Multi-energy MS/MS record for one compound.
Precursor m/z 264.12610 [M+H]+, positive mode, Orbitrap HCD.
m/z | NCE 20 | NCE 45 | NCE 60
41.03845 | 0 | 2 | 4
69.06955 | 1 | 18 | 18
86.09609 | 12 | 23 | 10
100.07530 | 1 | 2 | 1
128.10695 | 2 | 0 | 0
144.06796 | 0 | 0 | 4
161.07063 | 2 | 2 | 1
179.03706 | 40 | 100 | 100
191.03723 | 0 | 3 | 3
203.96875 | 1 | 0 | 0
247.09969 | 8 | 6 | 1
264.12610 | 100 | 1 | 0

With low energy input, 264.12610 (C14H19ClN3+) is the prominent product ion; with high energy input, 179.03706 (C9H8ClN2+) is.
Fragments	179.03706 C9H8ClN2+; 86.09609 C5H12N+; 69.06955 C5H9+
Formula	C14H18ClN3
Smiles	C(C)(CCCN)Nc1ccnc2cc(Cl)ccc12
Name	Didesethyl Chloroquine
